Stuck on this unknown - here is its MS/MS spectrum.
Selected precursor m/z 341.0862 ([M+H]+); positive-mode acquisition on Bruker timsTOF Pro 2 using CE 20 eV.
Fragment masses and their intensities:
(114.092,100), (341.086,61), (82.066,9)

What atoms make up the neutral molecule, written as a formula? C15H21BrN2O2
Annotation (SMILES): c1(CNC(=O)C2CC(OC)CN2C)cccc(C)c1Br
